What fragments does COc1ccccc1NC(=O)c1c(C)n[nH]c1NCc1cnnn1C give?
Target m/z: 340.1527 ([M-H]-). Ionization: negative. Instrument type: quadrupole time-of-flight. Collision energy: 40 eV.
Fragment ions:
high (30-100%) | 107.038 [C4H3N4-]	108.057 [C5H6N3-]	149.047 [C6H5N4O-]	213.078 [C11H9N4O-]	241.073 [C12H9N4O2-]	257.105 [C13H13N4O2-]
mid (5-30%) | 106.041 [C5H4N3-]	122.036 [C5H4N3O-]	122.061 [C7H8NO-]	123.044	134.025 [C7H4NO2-]	134.036 [C6H4N3O-]	147.044	173.047	217.084 [C9H9N6O-]	225.078 [C12H9N4O-]	242.081	244.097
low (0-5%) | 120.045 [C7H6NO-]	160.051
Ion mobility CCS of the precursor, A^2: 179.4
